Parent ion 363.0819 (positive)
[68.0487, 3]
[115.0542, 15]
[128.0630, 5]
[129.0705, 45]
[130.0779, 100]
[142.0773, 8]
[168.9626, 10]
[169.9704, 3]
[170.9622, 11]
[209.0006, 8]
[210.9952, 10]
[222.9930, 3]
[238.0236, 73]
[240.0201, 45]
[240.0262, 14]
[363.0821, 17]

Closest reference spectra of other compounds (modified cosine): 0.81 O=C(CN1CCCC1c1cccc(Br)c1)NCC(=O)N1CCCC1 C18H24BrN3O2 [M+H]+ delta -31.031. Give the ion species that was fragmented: [M+H]+. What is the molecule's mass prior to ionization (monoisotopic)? 362.0742. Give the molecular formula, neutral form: C16H19BrN4O. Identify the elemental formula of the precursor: C16H20BrN4O+. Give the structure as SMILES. C1Cn2c(nnc2CN2CCCC2c2cccc(Br)c2)CO1. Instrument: Bruker timsTOF Pro 2. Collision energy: 20/40/60 eV combined. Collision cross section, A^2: 249.8.
